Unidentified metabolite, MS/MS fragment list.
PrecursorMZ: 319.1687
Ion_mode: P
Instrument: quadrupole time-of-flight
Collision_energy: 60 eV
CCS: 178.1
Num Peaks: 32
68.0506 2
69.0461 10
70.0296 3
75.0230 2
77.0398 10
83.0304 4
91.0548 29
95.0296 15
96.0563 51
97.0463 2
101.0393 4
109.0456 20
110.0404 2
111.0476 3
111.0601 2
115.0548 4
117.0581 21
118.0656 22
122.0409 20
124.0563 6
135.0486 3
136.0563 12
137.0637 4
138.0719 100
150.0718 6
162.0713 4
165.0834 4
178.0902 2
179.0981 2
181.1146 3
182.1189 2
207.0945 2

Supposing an [M+H]+ ion, M works out to 319.1687 - 1.0073 = 318.1614 Da.
There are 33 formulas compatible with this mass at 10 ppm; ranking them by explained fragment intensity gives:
C15H19FN6O +3.1 ppm, 100%
C13H24FN4O2P -2.1 ppm, 98%
C12H20F2N6O2 -0.5 ppm, 97%
C12H23FN6OS -7.5 ppm, 97%
C10H22N8O2S +8.7 ppm, 87%
Most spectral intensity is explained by C15H19FN6O; it sits at +3.1 ppm with RDBE 9.
Main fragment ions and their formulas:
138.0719 C8H9FN+, loss of C7H11N5O
122.0409 C7H5FN+, loss of C8H15N5O
118.0656 C8H8N+, loss of C7H12FN5O
109.0456 C7H6F+, loss of C8H14N6O; fluorobenzyl
95.0296 C6H4F+, loss of C9H16N6O
Fragment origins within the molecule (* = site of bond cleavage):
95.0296 *c1ccccc1F
Pretty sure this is 4-(2-fluorophenyl)-N-[(1-methyl-1H-1,2,4-triazol-3-yl)methyl]piperazine-1-carboxamide, C15H19FN6O, SMILES Cn1cnc(CNC(=O)N2CCN(c3ccccc3F)CC2)n1.
